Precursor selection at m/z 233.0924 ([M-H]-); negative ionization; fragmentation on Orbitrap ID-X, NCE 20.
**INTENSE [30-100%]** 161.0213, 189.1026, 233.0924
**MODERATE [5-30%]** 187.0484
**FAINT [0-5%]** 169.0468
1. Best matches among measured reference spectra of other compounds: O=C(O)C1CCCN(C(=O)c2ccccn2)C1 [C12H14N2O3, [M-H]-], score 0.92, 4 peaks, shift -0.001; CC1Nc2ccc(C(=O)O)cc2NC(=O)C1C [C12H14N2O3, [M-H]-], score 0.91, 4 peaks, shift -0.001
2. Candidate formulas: C7H14F4N2O2 (+2.3 ppm), C10H16F2N2S (-2.3 ppm), C12H14N2O3 (-3.3 ppm), C12H17ClF2 (+4.2 ppm); 6 CHNOPSFCl formulas within 5 ppm
3. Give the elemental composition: C12H14N2O3
4. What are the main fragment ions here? 189.1026 C11H13N2O-
5. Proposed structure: O=C(O)C1CCN(C(=O)c2cccnc2)CC1
